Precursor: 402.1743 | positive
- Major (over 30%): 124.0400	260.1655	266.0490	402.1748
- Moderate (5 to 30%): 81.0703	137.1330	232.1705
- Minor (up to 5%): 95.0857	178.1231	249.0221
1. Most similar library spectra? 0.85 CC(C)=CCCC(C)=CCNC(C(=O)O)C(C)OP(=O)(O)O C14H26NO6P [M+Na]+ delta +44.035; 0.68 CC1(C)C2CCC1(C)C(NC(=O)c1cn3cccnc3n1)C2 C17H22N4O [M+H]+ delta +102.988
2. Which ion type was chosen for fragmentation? [M+H]+
3. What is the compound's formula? C22H27NO4S
4. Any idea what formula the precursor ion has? C22H28NO4S+
5. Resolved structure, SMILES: CC1(C)C2CCC1(C)C(NC(=O)c1ccc(CS(=O)(=O)c3ccccc3)o1)C2
6. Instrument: Bruker timsTOF Pro 2
7. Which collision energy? 20 eV
8. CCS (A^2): 210.0
